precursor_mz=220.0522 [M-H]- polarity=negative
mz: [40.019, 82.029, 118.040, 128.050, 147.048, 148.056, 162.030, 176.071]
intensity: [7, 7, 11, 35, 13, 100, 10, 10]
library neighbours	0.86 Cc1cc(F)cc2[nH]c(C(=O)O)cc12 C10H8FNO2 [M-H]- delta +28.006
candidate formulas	C7H12ClF4N (+0.2 ppm), C5H9ClFN7 (+1.3 ppm), C13H7N3O (+2.6 ppm), C10H8FN3O2 (-2.6 ppm), C11H12NO2P (-4.9 ppm)
formula	C10H8FN3O2
smiles	Cc1cc(F)cc(-n2cc(C(=O)O)nn2)c1
instrument	Orbitrap ID-X
collision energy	30% (normalized)
